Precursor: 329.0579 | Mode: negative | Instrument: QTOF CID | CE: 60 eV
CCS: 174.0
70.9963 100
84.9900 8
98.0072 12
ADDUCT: [M-H]-
FORMULA: C14H13F3N2O2S
SMILES: Cc1ncsc1C(=O)NCCc1ccc(OC(F)(F)F)cc1
NAME: 4-methyl-N-{2-[4-(trifluoromethoxy)phenyl]ethyl}-1,3-thiazole-5-carboxamide
